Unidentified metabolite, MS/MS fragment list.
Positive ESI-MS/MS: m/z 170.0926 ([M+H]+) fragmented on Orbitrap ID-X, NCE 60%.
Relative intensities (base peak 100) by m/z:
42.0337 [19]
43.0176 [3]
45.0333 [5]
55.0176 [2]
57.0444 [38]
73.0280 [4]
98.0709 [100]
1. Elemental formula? C7H11N3O2
2. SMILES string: Cc1nc(C)n(CCC(=O)O)n1
